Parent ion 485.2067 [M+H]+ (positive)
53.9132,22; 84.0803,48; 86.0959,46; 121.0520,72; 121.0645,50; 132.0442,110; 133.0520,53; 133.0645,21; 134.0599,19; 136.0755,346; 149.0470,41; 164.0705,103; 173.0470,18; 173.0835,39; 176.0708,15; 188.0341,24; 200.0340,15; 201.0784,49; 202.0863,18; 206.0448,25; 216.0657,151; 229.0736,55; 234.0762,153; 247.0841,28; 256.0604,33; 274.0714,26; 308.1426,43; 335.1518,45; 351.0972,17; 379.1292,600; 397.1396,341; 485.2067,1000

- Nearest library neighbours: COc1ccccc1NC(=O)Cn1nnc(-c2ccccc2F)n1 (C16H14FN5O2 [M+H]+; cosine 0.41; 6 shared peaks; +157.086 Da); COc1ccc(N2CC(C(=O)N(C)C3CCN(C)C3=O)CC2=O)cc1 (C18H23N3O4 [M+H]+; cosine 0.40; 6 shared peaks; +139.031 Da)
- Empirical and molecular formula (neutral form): C29H28N2O5
- Assign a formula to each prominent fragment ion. 379.1292 C21H19N2O5+; 229.0736 C13H11NO3+; 216.0657 C12H10NO3+; 164.0705 C9H10NO2+; 136.0755 C8H10NO+; 133.0520 C8H7NO+; 132.0442 C8H6NO+; 121.0520 C7H7NO+
- Structural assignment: CCOc1ccc2c(c1)c(=O)c(C(=O)c1ccc(CC)cc1)cn2CC(=O)Nc1ccccc1OC
- Which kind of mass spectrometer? Orbitrap ID-X
- CE: NCE 20/45/60 merged
